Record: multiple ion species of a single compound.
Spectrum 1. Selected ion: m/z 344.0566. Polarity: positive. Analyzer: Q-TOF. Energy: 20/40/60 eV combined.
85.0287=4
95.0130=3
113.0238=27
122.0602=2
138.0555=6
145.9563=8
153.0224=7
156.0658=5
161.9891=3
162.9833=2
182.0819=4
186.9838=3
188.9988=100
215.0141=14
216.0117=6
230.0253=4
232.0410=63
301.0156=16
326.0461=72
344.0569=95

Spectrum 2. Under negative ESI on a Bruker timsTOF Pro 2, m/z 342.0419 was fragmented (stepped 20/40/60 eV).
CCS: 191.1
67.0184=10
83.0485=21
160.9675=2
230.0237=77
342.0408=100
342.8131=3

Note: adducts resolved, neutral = 343.0493 from 344.0566 as [M+H]+; 343.0492 from 342.0419 as [M-H]-.
1. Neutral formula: C14H15Cl2N3O3
2. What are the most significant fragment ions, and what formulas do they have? from the [M-H]- precursor, 230.0237 C9H10Cl2N3-; 83.0485 C5H7O-; 67.0184 C4H3O-
3. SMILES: O=C(O)C1CC1C(=O)N1CCN(c2ncc(Cl)cc2Cl)CC1
